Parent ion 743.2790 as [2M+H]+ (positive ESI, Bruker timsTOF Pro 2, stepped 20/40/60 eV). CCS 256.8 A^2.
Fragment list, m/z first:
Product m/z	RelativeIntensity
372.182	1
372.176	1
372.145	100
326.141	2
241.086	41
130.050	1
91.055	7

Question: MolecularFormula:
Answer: C20H21NO6
Question: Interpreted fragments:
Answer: 372.145 C20H22NO6+, 241.086 C15H13O3+, 91.055 C7H7+
Question: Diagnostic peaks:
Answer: 91.055 = benzyl/tropylium
Question: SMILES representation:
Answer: COc1cc(C(=O)N2CCOC(C(=O)O)C2)ccc1OCc1ccccc1
